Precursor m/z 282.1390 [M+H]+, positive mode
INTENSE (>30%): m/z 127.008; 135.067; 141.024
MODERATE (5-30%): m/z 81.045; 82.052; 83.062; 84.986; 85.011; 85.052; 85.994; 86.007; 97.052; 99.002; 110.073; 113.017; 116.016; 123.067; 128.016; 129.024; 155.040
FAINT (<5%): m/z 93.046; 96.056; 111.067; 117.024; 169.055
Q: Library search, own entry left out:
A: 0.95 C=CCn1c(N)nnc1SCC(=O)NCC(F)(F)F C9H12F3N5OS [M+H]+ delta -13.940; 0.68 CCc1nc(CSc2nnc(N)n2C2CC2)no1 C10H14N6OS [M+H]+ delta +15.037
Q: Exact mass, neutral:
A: 281.1310
Q: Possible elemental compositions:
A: C12H19N5OS (+2.5 ppm), C9H17F6N3 (-3.4 ppm), C17H16FN3 (-3.9 ppm), C11H24ClN3OS (-4.0 ppm), C8H19N5O6 (-6.4 ppm); 18 CHNOPSFCl formulas within 10 ppm
Q: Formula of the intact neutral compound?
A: C12H19N5OS
Q: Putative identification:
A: 2-{[5-amino-4-(prop-2-en-1-yl)-4H-1,2,4-triazol-3-yl]sulfanyl}-N-(cyclobutylmethyl)acetamide
Q: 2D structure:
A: C=CCn1c(N)nnc1SCC(=O)NCC1CCC1
Q: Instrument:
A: Bruker timsTOF Pro 2
Q: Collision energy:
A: 60 eV
Q: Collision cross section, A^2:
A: 170.1
